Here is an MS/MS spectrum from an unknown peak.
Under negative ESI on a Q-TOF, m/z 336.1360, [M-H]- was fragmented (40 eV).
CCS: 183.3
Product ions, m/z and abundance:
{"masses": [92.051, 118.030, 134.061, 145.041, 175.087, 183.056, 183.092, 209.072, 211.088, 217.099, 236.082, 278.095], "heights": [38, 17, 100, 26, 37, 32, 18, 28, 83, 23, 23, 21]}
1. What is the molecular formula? C19H19N3O3
2. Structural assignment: CC(=O)Nc1cccc(C(=O)Nc2ccccc2C(=O)NC2CC2)c1
3. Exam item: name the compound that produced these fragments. N-[2-(cyclopropylcarbamoyl)phenyl]-3-acetamidobenzamide
